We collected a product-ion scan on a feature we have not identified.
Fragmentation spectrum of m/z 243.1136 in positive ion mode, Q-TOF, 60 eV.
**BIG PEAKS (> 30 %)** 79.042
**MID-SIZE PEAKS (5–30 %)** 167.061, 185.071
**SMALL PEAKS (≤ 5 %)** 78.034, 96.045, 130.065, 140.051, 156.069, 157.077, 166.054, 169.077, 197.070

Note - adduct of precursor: [M+H]+
Molecular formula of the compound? C14H14N2O2
SMILES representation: c1cccc(NC(=O)c2ccncc2)c1OCC
